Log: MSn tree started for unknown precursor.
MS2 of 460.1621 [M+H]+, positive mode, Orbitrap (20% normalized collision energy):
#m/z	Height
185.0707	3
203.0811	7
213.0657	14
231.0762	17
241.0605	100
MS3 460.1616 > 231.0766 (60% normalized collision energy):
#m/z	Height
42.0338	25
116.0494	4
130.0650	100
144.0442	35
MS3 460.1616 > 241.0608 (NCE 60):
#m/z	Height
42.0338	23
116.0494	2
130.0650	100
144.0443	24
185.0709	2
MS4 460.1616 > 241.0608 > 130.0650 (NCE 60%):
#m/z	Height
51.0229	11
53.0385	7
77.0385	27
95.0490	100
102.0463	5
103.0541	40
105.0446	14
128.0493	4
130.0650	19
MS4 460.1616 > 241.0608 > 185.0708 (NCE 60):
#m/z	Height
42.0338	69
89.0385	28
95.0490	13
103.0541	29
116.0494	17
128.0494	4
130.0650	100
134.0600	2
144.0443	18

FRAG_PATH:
C24H22N5O5+ -(C12H11N3O2)-> C12H11N2O3+
C24H22N5O5+ -(C11H13N3O2)-> C13H9N2O3+ -(C4HNO3)-> C9H8N+
C24H22N5O5+ -(C11H13N3O2)-> C13H9N2O3+ -(C2O2)-> C11H9N2O+
{"formula": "C24H21N5O5", "smiles": "CC1(c2cccc(CNC(=O)CN3C(=O)Cn4c(cc5ccccc54)C3=O)c2)NC(=O)NC1=O"}
